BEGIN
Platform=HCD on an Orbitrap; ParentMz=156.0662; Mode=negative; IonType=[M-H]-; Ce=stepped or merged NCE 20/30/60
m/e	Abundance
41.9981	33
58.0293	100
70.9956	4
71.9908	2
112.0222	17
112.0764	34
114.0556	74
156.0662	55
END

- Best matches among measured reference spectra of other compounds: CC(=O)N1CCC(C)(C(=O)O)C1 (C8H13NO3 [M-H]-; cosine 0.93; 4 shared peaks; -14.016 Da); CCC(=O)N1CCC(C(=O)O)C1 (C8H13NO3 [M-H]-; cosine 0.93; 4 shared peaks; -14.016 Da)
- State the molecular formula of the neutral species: C7H11NO3
- Annotated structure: C(C)(=O)N1CCC(C(=O)O)C1
